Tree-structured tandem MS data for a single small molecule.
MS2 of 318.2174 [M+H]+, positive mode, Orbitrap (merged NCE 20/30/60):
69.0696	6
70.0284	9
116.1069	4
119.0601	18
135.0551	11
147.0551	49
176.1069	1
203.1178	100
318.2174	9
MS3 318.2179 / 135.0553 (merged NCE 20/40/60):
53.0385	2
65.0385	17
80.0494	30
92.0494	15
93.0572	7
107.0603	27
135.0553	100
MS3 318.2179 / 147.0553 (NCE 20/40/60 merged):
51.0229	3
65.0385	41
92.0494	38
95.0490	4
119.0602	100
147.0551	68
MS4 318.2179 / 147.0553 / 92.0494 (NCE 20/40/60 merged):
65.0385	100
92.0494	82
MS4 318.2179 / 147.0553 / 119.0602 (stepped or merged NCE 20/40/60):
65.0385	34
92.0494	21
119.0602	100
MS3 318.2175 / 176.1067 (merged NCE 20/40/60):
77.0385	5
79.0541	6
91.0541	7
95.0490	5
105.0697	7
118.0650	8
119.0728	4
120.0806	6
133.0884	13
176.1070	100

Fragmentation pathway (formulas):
C18H28N3O2+, minus C11H21NO gives C7H7N2O+
C18H28N3O2+, minus C10H21NO gives C8H7N2O+, minus C2HNO gives C6H6N+
C18H28N3O2+, minus C10H21NO gives C8H7N2O+, minus CO gives C7H7N2+
FORMULA	C18H27N3O2
SMILES	CC1COCCN(C(=O)Nc2ccccc2N2CCCCC2)C1
